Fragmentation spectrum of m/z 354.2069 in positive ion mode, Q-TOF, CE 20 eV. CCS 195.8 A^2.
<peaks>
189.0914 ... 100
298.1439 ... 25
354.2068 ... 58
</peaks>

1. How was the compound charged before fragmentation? [M+H]+
2. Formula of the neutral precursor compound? C22H27NO3
3. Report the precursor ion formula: C22H28NO3+
4. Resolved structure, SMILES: CC(C)(C)c1ccc(O)c(NC(=O)c2cccc(C3CCCOC3)c2)c1
